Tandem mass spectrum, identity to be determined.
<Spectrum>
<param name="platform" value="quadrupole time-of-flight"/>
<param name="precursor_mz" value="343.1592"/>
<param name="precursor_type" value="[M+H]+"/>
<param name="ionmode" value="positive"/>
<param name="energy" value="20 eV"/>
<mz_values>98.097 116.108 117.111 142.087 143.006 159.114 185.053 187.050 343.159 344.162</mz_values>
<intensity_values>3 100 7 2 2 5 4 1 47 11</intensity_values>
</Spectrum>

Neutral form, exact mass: 342.1510. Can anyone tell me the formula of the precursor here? C17H25ClFN2O2+. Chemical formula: C17H24ClFN2O2. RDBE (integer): 6. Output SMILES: CC(C)C(NC(=O)N1CCCC(CO)C1)c1ccc(Cl)cc1F.
